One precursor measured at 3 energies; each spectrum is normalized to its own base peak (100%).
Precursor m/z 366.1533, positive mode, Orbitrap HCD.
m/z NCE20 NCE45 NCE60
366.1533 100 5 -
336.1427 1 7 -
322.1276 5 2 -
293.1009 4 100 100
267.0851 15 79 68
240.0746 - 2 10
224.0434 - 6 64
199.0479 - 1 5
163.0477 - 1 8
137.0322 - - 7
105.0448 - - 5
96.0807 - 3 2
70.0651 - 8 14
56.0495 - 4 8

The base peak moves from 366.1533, C17H19F3N5O+, at the lowest energy to 293.1009, C14H12F3N4+, at the highest.
- Ion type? [M+H]+
- Which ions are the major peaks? 293.1009 C14H12F3N4+; 267.0851 C12H10F3N4+; 224.0434 C10H5F3N3+; 70.0651 C4H8N+
- Formula: C17H18F3N5O
- Structural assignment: FC(F)(F)c1cc(N2CCN(C3COC3)CC2)nc(-c2cccnc2)n1
